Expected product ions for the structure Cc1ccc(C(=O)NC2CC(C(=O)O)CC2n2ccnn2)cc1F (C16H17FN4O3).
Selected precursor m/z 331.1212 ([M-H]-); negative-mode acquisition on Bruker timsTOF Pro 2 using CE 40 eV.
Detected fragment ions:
> 68.025;13 C2H2N3-
> 81.044;4 C4H5N2-
> 89.038;4 C7H5-
> 109.045;18 C7H6F-
> 114.034;10 C8H4N-
> 121.076;9 C7H9N2-
> 134.041;63 C8H5FN-
> 148.055;4 C9H7FN-
> 149.071;15 C8H9N2O-
> 152.052;100 C8H7FNO-
> 176.053;9 C10H7FNO-
> 176.086;4 C11H11FN-
> 189.083;6
> 193.078;16
> 202.091;3
> 218.098;5 C13H13FNO-
> 231.130;21
> 241.115;7
> 257.110;4
> 259.123;3
CCS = 178.6
